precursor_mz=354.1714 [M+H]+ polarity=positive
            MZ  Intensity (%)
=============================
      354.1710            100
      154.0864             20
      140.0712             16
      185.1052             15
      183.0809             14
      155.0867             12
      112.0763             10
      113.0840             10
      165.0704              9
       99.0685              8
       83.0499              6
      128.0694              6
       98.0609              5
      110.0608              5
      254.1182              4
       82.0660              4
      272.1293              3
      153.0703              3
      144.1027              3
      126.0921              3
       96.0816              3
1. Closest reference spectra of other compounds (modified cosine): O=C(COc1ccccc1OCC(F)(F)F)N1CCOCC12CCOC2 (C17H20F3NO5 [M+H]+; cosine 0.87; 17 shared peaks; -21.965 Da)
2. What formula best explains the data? C21H23NO4
3. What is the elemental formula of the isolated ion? C21H24NO4+
4. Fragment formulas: 185.1052 C9H15NO3+; 154.0864 C8H12NO2+; 140.0712 C7H10NO2+
5. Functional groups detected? amide, benzene ring, morpholine
6. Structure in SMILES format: O=C(COc1ccccc1-c1ccccc1)N1CCOCC12CCOC2
7. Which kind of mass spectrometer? Bruker timsTOF Pro 2
8. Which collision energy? 20/40/60 eV combined
